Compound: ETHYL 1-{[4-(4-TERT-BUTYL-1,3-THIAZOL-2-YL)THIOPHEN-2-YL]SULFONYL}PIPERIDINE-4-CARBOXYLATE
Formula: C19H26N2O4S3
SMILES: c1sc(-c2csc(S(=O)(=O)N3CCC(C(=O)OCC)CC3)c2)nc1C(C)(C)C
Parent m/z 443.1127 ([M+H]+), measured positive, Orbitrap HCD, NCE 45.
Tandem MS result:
intermediate, 5 to 30%: 83.0731 [C5H9N+], 117.0702, 164.0384 [C5H10NO3S+], 165.0555, 166.0694, 223.0501, 224.0577 [C11H14NS2+], 238.0367, 240.0523, 272.0256, 305.1165, 397.0728 [C17H21N2O3S3+], 443.1153 [C19H27N2O4S3+] | dominant, over 30%: 82.0653 [C5H8N+], 222.0421 [C11H12NS2+], 286.0048, 315.0313, 369.0784 [C16H21N2O2S3+]
